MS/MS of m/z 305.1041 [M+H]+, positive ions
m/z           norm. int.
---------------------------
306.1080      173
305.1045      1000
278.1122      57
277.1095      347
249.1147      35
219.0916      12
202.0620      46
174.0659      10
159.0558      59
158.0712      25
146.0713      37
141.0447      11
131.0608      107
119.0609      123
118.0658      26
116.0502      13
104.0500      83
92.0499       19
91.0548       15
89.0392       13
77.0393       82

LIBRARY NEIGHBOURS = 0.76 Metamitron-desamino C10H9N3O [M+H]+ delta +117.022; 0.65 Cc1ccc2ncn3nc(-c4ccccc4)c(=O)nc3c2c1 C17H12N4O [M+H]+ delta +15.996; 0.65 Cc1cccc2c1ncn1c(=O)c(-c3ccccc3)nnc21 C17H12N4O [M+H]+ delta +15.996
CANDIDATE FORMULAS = C14H21FO2S2 (+0.4 ppm), C17H12N4O2 (+2.6 ppm), C9H22ClFN4S2 (+3.2 ppm); 52 CHNOPSFCl formulas within 10 ppm
FORMULA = C17H12N4O2
DIAGNOSTIC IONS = 77.0393 = phenyl
SMILES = Cc1cccc2c1[nH]c(=O)n1nc(-c3ccccc3)c(=O)nc21
INSTRUMENT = Bruker timsTOF Pro 2
COLLISION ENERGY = 20/40/60 eV combined
